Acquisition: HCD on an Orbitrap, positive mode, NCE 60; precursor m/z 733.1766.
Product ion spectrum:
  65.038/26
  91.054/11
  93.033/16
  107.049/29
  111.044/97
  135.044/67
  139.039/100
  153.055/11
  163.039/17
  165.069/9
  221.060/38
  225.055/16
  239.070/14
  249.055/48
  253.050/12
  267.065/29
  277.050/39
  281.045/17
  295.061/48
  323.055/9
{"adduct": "[M+H]+", "formula": "C37H32O16", "class": "Phenylpropanoids and polyketides > 2-arylbenzofuran flavonoids", "smiles": "COC(=O)C(Cc1ccc(O)c(O)c1)OC(=O)C1c2c(C=CC(=O)OC(Cc3ccc(O)c(O)c3)C(=O)O)ccc(O)c2OC1c1ccc(O)c(O)c1", "name": "9''-Methyl salvianolate B"}
